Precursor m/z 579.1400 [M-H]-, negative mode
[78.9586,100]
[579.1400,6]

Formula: C23H26FN6O9P
Class: Benzene and substituted derivatives / Aniline and substituted anilines
Groups: lactam, methoxy, aniline nitrogen, phosphate, benzene ring, pyridine, pyrimidine
Smiles: O=C1N(COP(=O)(O)O)c2nc(Nc3nc(Nc4cc(OC)c(OC)c(OC)c4)ncc3F)ccc2OC1(C)C
Name: Fostamatinib
Instrument: Orbitrap ID-X
Collision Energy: NCE 20%
